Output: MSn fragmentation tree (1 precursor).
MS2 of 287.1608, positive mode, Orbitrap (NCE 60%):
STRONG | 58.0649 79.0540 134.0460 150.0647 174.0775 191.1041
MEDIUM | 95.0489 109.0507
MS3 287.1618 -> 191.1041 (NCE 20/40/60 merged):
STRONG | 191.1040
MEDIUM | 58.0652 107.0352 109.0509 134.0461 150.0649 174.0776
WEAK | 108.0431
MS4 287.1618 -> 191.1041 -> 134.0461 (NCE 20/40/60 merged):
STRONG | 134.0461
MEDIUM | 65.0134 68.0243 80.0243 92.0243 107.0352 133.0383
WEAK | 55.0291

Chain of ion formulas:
C14H19N6O+ -(C6H8O)-> C8H11N6+ -(C3H7N)-> C5H4N5+
Adduct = [M+H]+
Formula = C14H18N6O
Smiles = Nc1nc(NC2CC2)c2ncn(C3C=CC(CO)C3)c2n1
Name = abacavir
